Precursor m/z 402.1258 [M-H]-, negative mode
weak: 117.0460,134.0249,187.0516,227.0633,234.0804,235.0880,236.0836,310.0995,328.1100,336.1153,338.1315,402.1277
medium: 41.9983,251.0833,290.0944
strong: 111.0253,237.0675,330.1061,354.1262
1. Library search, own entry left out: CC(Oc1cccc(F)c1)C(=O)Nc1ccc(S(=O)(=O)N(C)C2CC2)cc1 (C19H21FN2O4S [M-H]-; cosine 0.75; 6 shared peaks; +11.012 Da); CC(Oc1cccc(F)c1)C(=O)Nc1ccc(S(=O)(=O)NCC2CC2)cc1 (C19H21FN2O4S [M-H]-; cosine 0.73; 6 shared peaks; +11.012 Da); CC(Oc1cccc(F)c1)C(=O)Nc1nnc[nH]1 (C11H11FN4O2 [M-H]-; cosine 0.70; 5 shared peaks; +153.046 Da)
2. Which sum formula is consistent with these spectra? C23H18FN3O3
3. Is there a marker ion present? 41.9983 = cyanate
4. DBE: 16
5. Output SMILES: CC(Oc1ccccc1F)C(=O)Nc1ccc(-c2nc(-c3ccccc3)no2)cc1
6. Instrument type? Orbitrap ID-X
7. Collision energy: NCE 30%
